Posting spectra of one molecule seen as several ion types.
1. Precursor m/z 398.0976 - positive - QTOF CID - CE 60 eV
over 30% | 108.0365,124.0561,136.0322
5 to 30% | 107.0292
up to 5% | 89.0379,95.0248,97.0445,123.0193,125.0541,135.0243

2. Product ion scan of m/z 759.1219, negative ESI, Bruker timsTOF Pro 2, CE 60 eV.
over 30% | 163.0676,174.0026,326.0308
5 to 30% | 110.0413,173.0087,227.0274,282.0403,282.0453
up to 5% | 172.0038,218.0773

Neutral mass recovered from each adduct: 380.0638 from 398.0976 as [M+NH4]+; 380.0646 from 759.1219 as [2M-H]-.
State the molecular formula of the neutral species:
C17H14F2N2O4S
Peak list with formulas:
from the [M+NH4]+ precursor, 135.0243 C8H4FO+, 124.0561 C7H7FN+, 107.0292 C7H4F+, 97.0445 C6H6F+
2D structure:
Cc1c(F)cc(C(=O)O)cc1S(=O)(=O)N(CCC#N)c1ccc(F)cc1
